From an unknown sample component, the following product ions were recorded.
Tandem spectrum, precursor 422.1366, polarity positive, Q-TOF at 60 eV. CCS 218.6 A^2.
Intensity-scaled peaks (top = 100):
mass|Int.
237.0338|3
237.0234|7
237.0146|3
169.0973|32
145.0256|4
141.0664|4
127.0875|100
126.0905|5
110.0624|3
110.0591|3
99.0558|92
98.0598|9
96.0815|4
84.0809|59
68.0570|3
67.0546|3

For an [M+H]+ ion, the uncharged species has mass 422.1366 - 1.0073 = 421.1293 Da.
Taking C17H22F3N3O4S from the 186 candidates at 10 ppm (+2.4 ppm error, RDBE 7).
Top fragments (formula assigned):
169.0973 C8H13N2O2+, loss of C9H10F3NO2S
145.0256 C7H4F3+, loss of C10H19N3O4S
141.0664 C6H9N2O2+, loss of C11H14F3NO2S
127.0875 C6H11N2O+, loss of C11H12F3NO3S
126.0905 C7H12NO+, loss of C10H11F3N2O3S
99.0558 C4H7N2O+, loss of C13H16F3NO3S
98.0598 C5H8NO+, loss of C12H15F3N2O3S
96.0815 C6H10N+, loss of C11H13F3N2O4S
84.0809 C5H10N+, loss of C12H13F3N2O4S; tetrahydropyridinium (piperidine type)
What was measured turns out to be C1CC(NC(C)=O)CCN1C(=O)NCc1cc(C(F)(F)F)cc(S(C)(=O)=O)c1, i.e. C17H22F3N3O4S.
